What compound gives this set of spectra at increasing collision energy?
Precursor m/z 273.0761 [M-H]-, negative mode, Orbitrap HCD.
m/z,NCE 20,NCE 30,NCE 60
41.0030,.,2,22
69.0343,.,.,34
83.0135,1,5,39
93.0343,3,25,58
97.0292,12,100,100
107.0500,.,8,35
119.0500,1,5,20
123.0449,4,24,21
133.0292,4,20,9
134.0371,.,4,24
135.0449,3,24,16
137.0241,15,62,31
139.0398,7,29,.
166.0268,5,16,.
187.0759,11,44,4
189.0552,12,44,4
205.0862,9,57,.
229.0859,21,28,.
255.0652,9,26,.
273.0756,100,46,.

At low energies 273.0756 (C15H13O5-) dominates the spectrum; 97.0292 (C5H5O2-) does so at high energies.
FRAGMENTS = 255.0652 C15H11O4-, 229.0859 C14H13O3-, 205.0862 C12H13O3-, 187.0759 C12H11O2-, 166.0268 C8H6O4-, 139.0398 C7H7O3-, 137.0241 C7H5O3-, 135.0449 C8H7O2-
FORMULA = C15H14O5
NP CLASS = Shikimates and Phenylpropanoids; Flavonoids
NAME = (+)-Afzelechin
SMILES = Oc1ccc(C2Oc3cc(O)cc(O)c3CC2O)cc1
